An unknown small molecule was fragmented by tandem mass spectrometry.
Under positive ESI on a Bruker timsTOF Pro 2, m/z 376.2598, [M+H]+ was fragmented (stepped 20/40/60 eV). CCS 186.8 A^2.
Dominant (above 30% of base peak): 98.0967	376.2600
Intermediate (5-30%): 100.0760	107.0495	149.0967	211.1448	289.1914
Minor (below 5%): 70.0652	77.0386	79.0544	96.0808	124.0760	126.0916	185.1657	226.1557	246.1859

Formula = C21H33N3O3
Smiles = CC(C)Oc1cccc(CNC(=O)N2CCC(CN3CCOCC3)CC2)c1
